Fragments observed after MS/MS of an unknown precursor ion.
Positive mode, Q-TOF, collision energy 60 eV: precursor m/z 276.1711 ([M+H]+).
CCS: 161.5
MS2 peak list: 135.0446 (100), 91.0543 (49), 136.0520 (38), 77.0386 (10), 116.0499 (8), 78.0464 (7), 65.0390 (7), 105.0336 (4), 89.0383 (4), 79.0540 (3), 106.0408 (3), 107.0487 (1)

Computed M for [M+H]+: 276.1711 - 1.0073 = 275.1638
Accurate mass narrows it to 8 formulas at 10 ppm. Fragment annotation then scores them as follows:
C8H21N9S -0.9 ppm, 92%
C15H21N3O2 +1.6 ppm, 100%
C10H22ClN7 +4.7 ppm, 68%
Best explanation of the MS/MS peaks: C15H21N3O2 (+1.6 ppm, RDBE 7).
Interpretation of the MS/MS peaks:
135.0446 C8H7O2+, loss of C7H15N3
116.0499 C8H6N+, loss of C7H16N2O2
91.0543 C7H7+, loss of C8H15N3O2; benzyl/tropylium
78.0464 C6H6+, loss of C9H16N3O2
77.0386 C6H5+, loss of C9H17N3O2; phenyl
Structural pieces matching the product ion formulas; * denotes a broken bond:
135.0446 *c1cccc(OC)c1OC
Our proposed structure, COc1cccc(CNC(C)Cn2cccn2)c1OC, matches the formula C15H21N3O2.
